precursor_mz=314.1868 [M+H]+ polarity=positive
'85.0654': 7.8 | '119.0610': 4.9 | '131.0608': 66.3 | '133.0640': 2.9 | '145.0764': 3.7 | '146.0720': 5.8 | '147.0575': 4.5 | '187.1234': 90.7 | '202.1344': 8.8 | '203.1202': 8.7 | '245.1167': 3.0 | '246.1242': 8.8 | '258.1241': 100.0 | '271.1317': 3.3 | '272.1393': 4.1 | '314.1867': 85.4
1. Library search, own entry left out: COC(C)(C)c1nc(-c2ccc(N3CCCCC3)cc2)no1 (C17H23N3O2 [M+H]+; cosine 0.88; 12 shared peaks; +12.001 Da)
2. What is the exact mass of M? 313.1790
3. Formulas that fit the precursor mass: C18H23N3O2 (+1.6 ppm), C8H24FN9OS (-4.3 ppm), C12H25F2N3O4 (-5.7 ppm); 26 CHNOPSFCl formulas within 10 ppm
4. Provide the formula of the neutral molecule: C18H23N3O2
5. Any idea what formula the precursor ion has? C18H24N3O2+
6. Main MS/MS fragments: 258.1241 C14H16N3O2+; 246.1242 C13H16N3O2+; 203.1202 C12H15N2O+; 202.1344 C12H16N3+; 187.1234 C12H15N2+; 146.0720 C8H8N3+; 131.0608 C8H7N2+; 85.0654 C5H9O+
7. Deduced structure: c1cc(N2CCCCC2)ccc1-c1noc(C2CCCCO2)n1
8. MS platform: Bruker timsTOF Pro 2
9. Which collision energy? 40 eV
10. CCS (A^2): 187.7
